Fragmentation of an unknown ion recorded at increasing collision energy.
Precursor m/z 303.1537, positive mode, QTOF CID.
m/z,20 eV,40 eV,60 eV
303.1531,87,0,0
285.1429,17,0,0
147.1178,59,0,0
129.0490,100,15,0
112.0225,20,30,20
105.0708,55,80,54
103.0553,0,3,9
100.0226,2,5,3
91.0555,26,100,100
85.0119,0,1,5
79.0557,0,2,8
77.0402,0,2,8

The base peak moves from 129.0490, C5H9N2S+, at the lowest energy to 91.0555, C7H7+, at the highest.
1. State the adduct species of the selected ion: [M+H]+
2. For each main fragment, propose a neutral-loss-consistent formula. 285.1429 C17H21N2S+, 147.1178 C11H15+, 129.0490 C5H9N2S+, 112.0225 C5H6NS+, 91.0555 C7H7+
3. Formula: C17H22N2OS
4. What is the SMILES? CCC(C)C(C(=O)NCCc1cscn1)c1ccccc1
